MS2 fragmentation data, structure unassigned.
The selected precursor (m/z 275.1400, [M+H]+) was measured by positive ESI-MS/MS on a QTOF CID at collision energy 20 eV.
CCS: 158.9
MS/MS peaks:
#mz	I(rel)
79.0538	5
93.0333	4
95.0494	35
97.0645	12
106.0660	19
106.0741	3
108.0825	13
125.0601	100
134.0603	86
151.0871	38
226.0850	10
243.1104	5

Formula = C15H18N2O3
Smiles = COCC(NC(=O)c1cccn1C1CC1)c1ccco1
